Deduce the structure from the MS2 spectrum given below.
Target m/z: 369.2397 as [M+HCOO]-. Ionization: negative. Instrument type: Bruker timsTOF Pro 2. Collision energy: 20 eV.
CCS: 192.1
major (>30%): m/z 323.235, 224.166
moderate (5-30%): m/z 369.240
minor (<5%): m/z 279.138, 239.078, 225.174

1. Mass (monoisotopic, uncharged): 324.2413
2. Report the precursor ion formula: C19H33N2O5-
3. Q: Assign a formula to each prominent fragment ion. 323.235 C18H31N2O3-; 224.166 C13H22NO2-
4. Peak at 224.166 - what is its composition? C13H22NO2-
5. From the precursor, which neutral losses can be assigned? CH2O2 (formic acid from the adduct) to 323.235
6. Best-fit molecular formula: C18H32N2O3
7. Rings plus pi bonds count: 4
8. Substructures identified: amide, lactam, alcohol
9. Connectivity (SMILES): CC(CC(=O)NCC1(O)CCCC(C)(C)C1)N1CCCCC1=O
